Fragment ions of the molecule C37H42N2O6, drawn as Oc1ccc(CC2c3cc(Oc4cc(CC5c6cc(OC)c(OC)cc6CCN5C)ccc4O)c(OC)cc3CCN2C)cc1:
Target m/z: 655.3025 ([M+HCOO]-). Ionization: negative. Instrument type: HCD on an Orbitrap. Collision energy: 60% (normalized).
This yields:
big peaks (above 30% of base peak) at m/z 250.087 [C16H12NO2-]	282.114 [C17H16NO3-]	106.042 [C7H6O-].
mid-size peaks (5-30%) at m/z 121.029 [C7H5O2-]	176.072 [C10H10NO2-].
small peaks (below 5%) at m/z 161.048 [C9H7NO2-]	294.078	329.119 [C22H17O3-].
